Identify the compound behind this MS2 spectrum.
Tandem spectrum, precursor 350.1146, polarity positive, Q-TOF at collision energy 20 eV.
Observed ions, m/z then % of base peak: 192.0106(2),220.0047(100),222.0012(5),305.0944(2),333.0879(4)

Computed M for [M+H]+: 350.1146 - 1.0073 = 349.1073
Mass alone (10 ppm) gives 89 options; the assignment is C14H18F3N3O2S, error +0.4 ppm, RDBE 6.
Main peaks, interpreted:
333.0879 C14H16F3N2O2S+, loss of ammonia (H3N)
220.0047 C8H5F3NOS+, loss of C6H14N2O
In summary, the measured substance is CC(C)(C)C(NC(=O)CSc1ccc(C(F)(F)F)cn1)C(N)=O, of composition C14H18F3N3O2S.
A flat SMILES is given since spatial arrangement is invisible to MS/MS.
